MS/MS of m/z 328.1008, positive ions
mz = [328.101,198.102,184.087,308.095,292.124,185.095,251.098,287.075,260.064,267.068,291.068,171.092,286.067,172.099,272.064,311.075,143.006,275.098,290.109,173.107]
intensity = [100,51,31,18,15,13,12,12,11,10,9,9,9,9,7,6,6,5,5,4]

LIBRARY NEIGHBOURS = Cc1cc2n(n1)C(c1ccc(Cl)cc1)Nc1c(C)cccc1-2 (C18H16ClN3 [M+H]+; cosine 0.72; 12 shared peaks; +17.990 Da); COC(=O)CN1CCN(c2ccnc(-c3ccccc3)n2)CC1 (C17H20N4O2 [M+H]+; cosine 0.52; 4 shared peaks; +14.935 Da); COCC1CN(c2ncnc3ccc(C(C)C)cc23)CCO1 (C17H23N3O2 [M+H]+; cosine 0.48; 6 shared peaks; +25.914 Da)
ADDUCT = [M+H]+
FORMULA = C18H15ClFN3
PRECURSOR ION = C18H16ClFN3+
SMILES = Cc1ccc2c(c1)-c1cc(C)nn1C(c1c(F)cccc1Cl)N2
INSTRUMENT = Orbitrap ID-X
COLLISION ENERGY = 45% (normalized)
